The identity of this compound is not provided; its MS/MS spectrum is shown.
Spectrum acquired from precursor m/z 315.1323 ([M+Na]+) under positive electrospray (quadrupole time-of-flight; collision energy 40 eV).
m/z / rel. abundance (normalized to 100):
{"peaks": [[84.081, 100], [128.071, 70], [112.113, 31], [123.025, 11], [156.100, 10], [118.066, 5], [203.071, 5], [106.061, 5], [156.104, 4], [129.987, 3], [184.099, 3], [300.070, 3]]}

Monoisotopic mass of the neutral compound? 292.1423. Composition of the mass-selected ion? C15H20N2NaO4+. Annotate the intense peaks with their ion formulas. 156.104 C8H14NO2+, 128.071 C6H10NO2+, 118.066 C8H8N+, 112.113 C7H14N+, 84.081 C5H10N+. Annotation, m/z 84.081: C5H10N+. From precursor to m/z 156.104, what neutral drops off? C7H6NNaO2. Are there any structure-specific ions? 84.081 = tetrahydropyridinium (piperidine type). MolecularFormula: C15H20N2O4. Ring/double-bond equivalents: 7. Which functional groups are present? ester; amide; piperidine. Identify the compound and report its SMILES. CCOC(=O)C1CCCN(C(=O)c2cc(C3CC3)on2)C1.
